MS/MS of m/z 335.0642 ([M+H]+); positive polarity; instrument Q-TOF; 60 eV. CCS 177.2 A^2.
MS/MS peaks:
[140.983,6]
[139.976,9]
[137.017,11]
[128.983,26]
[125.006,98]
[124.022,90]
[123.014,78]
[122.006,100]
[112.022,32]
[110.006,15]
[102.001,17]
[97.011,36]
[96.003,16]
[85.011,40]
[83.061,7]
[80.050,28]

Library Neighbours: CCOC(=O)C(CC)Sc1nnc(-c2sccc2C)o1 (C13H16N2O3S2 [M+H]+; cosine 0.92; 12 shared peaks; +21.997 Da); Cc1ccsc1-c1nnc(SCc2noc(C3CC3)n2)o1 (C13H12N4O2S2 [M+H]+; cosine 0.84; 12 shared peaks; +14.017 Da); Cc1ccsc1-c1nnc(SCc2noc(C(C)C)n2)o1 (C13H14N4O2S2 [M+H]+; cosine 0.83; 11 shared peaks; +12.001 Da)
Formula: C14H14N4O2S2
Fragments: 137.017 C6H5N2S+, 97.011 C5H5S+, 96.003 C5H4S+, 85.011 C4H5S+, 83.061 C4H7N2+
Smiles: Cc1ccsc1-c1nnc(SC(C)c2nc(C3CC3)no2)o1
